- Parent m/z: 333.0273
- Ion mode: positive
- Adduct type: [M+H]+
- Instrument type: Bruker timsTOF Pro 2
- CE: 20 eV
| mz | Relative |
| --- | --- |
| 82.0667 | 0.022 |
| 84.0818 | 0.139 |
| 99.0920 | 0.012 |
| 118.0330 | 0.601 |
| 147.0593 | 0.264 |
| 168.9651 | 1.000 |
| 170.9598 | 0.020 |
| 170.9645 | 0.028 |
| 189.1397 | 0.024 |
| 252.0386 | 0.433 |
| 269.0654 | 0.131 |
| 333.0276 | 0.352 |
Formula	C12H17BrN2O2S
Smiles	NCC1CCCN1S(=O)(=O)Cc1ccc(Br)cc1
